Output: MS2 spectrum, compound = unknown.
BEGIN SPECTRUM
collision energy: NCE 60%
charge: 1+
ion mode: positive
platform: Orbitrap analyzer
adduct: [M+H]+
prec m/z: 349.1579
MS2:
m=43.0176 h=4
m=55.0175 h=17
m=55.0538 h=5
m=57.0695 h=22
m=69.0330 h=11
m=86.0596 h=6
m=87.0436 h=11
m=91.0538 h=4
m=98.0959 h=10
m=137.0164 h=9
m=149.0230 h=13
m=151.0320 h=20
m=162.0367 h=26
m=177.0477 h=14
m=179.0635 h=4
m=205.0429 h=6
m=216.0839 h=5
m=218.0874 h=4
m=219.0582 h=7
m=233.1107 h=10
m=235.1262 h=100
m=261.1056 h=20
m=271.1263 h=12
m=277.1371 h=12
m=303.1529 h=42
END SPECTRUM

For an [M+H]+ ion, the uncharged species has mass 349.1579 - 1.0073 = 348.1506 Da.
Mass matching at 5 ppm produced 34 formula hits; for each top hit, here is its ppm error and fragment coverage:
C10H20N8O6 +0.1 ppm, 89%
C18H24N2O3S -0.4 ppm, 100%
C9H26FN6O3PS -0.7 ppm, 86%
C12H25N6O2PS +2.6 ppm, 93%
C13H19F3N6O2 -4.4 ppm, 87%
With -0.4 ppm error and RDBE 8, C18H24N2O3S fits the fragments better than the alternatives.
Product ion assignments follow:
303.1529 C17H23N2OS+, loss of formic acid (or H2O + CO) (CH2O2)
235.1262 C13H19N2S+, loss of C5H6O3
162.0367 C9H8NS+, loss of C9H17NO3
151.0320 C7H7N2S+, loss of C11H18O3
57.0695 C4H9+, loss of C14H16N2O3S; butyl cation
Q: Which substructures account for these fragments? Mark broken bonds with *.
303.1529 *CCCC(=O)Nc1sc2c(c1C#N)CCC(C(C)(C)C)C2
235.1262 *Nc1sc2c(c1C#N)CCC(C(C)(C)C)C2
162.0367 *c1sc2c(c1C#N)CCC(*)C2
57.0695 *C(C)(C)C
The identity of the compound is CC(C)(C)C1CCc2c(sc(NC(=O)CCCC(=O)O)c2C#N)C1, formula C18H24N2O3S.
